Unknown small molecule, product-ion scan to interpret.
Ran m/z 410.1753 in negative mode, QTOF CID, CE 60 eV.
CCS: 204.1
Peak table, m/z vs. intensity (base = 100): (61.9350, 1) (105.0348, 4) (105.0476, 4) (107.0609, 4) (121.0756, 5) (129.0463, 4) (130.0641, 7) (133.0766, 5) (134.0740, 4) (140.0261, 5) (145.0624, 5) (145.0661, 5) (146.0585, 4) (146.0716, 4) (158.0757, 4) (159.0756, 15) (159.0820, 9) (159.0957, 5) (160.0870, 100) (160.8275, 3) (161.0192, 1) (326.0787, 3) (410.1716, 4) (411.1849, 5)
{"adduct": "[M-H]-", "neutral_mass": "411.1826", "precursor_ion": "C22H25ClN5O-", "fragments": "160.0870 C9H10N3-; 146.0716 C8H8N3-; 145.0624 C8H7N3-; 130.0641 C9H8N-; 107.0609 C6H7N2-", "formula": "C22H26ClN5O", "rdbe": "12", "groups": "amide, aniline nitrogen, benzene ring, pyrrolidine, pyrazole, pyrimidine, aryl chloride", "smiles": "Cc1cc(C)n2nc(C)c(C(=O)NCC3CCN(c4cc(Cl)ccc4C)C3)c2n1"}
